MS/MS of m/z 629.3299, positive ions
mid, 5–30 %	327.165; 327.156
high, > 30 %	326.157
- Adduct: [2M+Na]+
- Elemental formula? C15H21N5O2
- Instrument: Bruker timsTOF Pro 2
- Energy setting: 20 eV
- CCS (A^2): 237.4
